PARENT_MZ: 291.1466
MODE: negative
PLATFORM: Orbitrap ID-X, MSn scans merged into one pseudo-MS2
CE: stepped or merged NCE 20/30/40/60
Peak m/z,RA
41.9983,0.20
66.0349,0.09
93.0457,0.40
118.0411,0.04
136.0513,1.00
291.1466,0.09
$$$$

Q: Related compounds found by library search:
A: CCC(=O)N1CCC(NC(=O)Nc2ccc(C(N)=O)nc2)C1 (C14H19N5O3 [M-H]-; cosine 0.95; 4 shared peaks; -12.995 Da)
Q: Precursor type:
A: [M-H]-
Q: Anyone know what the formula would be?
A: C14H20N4O3
Q: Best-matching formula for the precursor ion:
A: C14H19N4O3-
Q: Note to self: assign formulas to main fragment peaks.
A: 136.0513 C6H6N3O-; 93.0457 C5H5N2-; 41.9983 CNO-
Q: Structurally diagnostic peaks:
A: 41.9983 = cyanate
Q: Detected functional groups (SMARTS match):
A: amide; urea; pyridine
Q: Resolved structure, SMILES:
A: CC1(C)CC(NC(=O)Nc2ccc(C(N)=O)nc2)CCO1
